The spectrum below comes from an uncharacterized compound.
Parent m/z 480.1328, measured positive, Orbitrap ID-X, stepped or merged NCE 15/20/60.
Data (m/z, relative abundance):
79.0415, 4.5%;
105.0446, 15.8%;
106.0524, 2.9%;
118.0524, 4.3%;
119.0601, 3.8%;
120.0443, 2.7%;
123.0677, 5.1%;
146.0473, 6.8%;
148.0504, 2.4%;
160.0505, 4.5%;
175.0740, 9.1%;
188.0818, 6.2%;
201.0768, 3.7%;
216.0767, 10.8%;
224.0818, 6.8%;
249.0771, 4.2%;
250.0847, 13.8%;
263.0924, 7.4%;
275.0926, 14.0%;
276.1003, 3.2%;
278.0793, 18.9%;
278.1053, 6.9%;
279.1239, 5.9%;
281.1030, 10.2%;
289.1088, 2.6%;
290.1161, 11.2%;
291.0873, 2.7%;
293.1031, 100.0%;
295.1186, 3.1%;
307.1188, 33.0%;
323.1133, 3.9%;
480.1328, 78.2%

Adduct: [M+H]+
Formula: C23H21N5O5S
Smiles: COc1ccccc1Oc1c(NS(=O)(=O)c2ccc(C)cn2)nc(-c2ccncc2)nc1OC
Name: Avosentan
